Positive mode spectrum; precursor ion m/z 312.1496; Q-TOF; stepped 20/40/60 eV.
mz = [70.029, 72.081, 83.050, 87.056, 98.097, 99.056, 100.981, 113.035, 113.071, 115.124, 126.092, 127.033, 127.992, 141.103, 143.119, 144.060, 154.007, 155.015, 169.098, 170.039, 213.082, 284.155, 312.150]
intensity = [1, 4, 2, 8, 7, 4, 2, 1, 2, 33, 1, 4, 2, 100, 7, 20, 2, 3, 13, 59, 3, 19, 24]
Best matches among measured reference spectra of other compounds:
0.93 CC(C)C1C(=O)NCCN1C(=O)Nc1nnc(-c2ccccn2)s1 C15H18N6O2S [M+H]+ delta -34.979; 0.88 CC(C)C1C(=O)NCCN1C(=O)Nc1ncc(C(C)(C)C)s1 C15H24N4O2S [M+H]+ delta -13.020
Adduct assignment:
[M+H]+
Q: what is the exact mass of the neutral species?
311.1416
Give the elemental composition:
C13H21N5O2S
Fragment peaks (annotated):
284.155 C12H22N5OS+; 170.039 C6H8N3OS+; 144.060 C5H10N3S+; 141.103 C7H13N2O+; 115.124 C6H15N2+
Fingerprint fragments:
72.081 = valine immonium
Structure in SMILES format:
CC(C)c1nnc(NC(=O)N2CCNC(=O)C2C(C)C)s1
